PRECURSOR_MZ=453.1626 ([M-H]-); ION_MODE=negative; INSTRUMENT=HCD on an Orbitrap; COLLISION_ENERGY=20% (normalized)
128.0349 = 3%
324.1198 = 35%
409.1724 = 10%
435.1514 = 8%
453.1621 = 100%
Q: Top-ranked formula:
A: C20H22N8O5
Q: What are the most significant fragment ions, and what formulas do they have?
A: 435.1514 C20H19N8O4-, 409.1724 C19H21N8O3-, 128.0349 C5H6NO3-
Q: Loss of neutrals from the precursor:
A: H2O (water) to 435.1514, CO2 (carbon dioxide) to 409.1724
Q: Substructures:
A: carboxylic acid, amide, aniline nitrogen, benzene ring, pyrimidine
Q: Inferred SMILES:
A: CN(Cc1cnc2nc(N)nc(N)c2n1)c1ccc(C(=O)NC(CCC(=O)O)C(=O)O)cc1
Q: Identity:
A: methotrexate
